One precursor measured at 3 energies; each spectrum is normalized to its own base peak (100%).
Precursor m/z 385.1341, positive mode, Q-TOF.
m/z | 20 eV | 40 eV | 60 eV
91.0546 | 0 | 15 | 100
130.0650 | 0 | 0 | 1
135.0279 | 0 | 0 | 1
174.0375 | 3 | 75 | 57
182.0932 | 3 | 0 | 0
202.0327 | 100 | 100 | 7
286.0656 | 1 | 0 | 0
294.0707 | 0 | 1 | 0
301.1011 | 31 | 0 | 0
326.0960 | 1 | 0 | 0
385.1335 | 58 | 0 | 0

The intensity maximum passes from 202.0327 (C11H8NOS+) at low energy to 91.0546 (C7H7+) at high energy.
{"adduct": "[M+H]+", "formula": "C19H20N4O3S", "smiles": "C1(c2nnc(C)o2)CC(OC)CN1C(=O)c1cnc(Cc2ccccc2)s1", "name": "2-[(2R,4R)-1-(2-benzyl-1,3-thiazole-5-carbonyl)-4-methoxypyrrolidin-2-yl]-5-methyl-1,3,4-oxadiazole"}
